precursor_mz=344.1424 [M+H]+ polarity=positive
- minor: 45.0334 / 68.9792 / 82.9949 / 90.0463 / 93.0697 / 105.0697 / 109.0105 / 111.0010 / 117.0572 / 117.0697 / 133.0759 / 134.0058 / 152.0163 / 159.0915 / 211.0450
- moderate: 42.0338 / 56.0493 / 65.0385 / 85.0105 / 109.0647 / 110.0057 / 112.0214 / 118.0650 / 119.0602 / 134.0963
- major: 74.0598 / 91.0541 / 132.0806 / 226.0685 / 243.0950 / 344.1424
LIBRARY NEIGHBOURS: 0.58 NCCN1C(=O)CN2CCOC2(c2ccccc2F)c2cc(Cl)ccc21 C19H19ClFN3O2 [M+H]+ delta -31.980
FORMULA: C18H21N3O2S
FRAGMENTS: 243.0950 C14H15N2S+, 226.0685 C14H12NS+, 132.0806 C9H10N+, 112.0214 C5H6NS+, 110.0057 C5H4NS+, 91.0541 C7H7+, 74.0598 C3H8NO+, 56.0493 C3H6N+
SMILES: Cc1ccc(C2=NN(C(=O)CNCCO)C(c3cccs3)C2)cc1
INSTRUMENT: Orbitrap ID-X, MSn scans merged into one pseudo-MS2
COLLISION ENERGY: merged NCE 20/30/40/60
